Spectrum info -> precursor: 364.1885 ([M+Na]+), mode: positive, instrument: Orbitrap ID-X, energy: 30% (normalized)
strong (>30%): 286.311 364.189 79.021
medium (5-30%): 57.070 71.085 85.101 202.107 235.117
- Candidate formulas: C21H27NO3 (+0.5 ppm), C11H25F2N7O3 (+1.7 ppm), C16H28ClN5O (+3.1 ppm); 15 CHNOPSFCl formulas within 5 ppm
- Deduce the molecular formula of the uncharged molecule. C21H27NO3
- Which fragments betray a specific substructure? 57.070 = butyl cation
- Hydrogen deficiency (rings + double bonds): 9
- Identify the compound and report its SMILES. O=C(C=CCCCCC=Cc1ccc2c(c1)OCO2)N1CCCCC1
- Compound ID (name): Pipernonaline
